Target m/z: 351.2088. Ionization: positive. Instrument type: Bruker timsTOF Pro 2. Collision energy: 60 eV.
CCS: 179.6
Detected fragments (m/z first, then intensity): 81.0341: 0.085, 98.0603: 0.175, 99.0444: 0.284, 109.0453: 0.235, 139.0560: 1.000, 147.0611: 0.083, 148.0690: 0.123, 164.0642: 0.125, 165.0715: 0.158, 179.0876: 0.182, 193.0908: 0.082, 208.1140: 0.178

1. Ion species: [M+H]+
2. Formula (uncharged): C19H27FN2O3
3. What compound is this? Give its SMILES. CCOC1CC(C(=O)NC2CNCCC2c2ccc(OC)c(F)c2)C1
